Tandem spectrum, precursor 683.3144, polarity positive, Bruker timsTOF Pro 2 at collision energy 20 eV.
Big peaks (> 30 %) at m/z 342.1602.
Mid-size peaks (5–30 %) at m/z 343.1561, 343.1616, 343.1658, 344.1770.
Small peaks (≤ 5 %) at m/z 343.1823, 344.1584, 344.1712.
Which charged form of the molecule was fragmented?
[2M+H]+
What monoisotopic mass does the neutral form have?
341.1540
Formula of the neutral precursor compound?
C19H20FN3O2
